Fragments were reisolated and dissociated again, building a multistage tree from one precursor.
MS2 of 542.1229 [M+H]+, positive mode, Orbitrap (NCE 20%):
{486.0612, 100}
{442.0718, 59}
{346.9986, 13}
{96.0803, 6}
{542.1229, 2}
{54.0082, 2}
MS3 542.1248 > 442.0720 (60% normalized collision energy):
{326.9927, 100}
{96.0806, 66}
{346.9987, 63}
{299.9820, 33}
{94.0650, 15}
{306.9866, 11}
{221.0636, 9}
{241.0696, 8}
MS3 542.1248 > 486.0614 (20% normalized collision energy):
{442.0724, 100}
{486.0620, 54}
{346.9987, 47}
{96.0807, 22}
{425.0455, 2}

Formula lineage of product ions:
C27H27BrF2N3O2+ -(C5H8O2)-> C22H19BrF2N3+
C27H27BrF2N3O2+ -(CH9FO)-> C26H18BrFN3O+
Anyone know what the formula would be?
C27H26BrF2N3O2
Candidate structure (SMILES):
c1(C2CC3(CC3)CN2C(=O)OC(C)(C)C)ncc(-c2ccc3c(c2)C(F)(F)c2cc(Br)ccc2-3)[nH]1
